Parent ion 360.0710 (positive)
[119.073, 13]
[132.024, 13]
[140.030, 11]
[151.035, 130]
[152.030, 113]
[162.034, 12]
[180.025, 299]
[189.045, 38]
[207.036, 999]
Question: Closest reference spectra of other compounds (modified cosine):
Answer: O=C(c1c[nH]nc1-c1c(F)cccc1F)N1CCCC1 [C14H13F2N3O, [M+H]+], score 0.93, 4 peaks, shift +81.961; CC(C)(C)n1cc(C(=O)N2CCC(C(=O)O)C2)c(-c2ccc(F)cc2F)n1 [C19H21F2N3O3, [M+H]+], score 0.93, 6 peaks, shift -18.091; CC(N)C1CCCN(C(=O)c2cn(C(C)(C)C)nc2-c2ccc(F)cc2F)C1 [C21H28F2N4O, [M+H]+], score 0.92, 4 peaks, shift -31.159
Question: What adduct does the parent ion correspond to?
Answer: [M+H-H2O]+
Question: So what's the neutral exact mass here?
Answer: 377.0743
Question: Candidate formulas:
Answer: C18H14ClF2N3O2 (+0.1 ppm), C16H10F3N5O3 (+1.9 ppm), C12H14F6N3O2P (+4.0 ppm); 75 CHNOPSFCl formulas within 5 ppm
Question: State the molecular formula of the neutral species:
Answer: C18H14ClF2N3O2
Question: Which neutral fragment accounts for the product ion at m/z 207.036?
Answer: C8H8ClN
Question: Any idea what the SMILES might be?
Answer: O=C(NCC(O)c1cccc(Cl)c1)c1cn[nH]c1-c1c(F)cccc1F
Question: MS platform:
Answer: Orbitrap ID-X
Question: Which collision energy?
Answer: NCE 60%
